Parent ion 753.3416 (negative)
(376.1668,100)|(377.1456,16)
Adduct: [2M-H]-
Formula: C22H23N3O3
Fragments: 376.1668 C22H22N3O3-
Instrument: Bruker timsTOF Pro 2
Collision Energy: 20 eV
Ccs: 263.7
